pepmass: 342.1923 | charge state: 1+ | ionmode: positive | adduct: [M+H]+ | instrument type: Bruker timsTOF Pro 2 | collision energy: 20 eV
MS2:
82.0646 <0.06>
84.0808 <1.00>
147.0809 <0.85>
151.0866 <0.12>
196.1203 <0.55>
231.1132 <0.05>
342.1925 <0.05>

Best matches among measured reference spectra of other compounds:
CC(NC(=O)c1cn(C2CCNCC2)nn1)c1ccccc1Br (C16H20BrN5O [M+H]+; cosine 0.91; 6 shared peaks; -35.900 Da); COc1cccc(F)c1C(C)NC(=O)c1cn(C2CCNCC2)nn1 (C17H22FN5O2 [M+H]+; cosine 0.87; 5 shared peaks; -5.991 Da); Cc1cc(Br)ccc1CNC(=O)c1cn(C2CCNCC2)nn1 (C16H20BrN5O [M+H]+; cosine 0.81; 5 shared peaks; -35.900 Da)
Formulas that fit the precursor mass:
C18H23N5O2 (-0.4 ppm), C9H25FN9O2P (-0.8 ppm), C13H26F3N5S (-3.2 ppm), C11H28N5O5P (+6.5 ppm), C12H25F2N5O4 (-7.1 ppm); 29 CHNOPSFCl formulas within 10 ppm
Molecular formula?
C18H23N5O2
Is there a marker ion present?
84.0808 = tetrahydropyridinium (piperidine type)
SMILES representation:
COc1cccc2c1CCC2NC(=O)c1cn(C2CCNCC2)nn1
